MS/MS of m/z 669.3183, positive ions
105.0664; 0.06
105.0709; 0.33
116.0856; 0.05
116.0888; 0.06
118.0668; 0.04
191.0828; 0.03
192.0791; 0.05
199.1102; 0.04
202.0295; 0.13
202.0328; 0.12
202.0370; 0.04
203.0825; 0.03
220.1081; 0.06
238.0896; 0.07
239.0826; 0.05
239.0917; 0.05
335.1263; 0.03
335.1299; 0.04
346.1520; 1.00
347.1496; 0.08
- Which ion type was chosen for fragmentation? [2M+Na]+
- Elemental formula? C19H21N3O2
- Functional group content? amide, lactam, benzene ring, pyridine
- SMILES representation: Cc1ccc(CN2CC(C(=O)Nc3ncccc3C)CC2=O)cc1
- Instrument: Bruker timsTOF Pro 2
- CE: 60 eV
- Collision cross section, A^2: 246.7
